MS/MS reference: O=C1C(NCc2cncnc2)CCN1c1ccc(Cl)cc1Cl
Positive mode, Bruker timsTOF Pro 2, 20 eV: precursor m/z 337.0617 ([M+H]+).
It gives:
95.061 [100]
243.010 [70]
337.063 [50]
136.088 [35]
173.988 [21]
119.061 [4]
68.051 [2]
319.052 [2]
93.046 [2]
Ion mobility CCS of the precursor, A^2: 175.6
